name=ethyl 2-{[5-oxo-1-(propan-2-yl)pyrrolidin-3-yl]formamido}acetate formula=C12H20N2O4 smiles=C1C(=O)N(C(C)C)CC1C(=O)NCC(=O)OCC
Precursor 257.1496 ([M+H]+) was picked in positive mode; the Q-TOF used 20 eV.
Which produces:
72.0810:999 "C4H10N+"
186.0768:924 "C8H12NO4+"
257.1500:820 "C12H21N2O4+"
215.1030:668 "C9H15N2O4+"
140.0350:409 "C6H6NO3+"
141.0665:367 "C6H9N2O2+"
169.0615:348 "C7H9N2O3+"
112.0400:340 "C5H6NO2+"
84.0448:268 "C4H6NO+"
183.1134:243 "C9H15N2O2+"
104.0716:130 "C4H10NO2+"
211.1092:81 "C10H15N2O3+"
154.0873:78 "C8H12NO2+"
126.0920:54 "C7H12NO+"
197.0929:22 "C9H13N2O3+"
168.0679:21
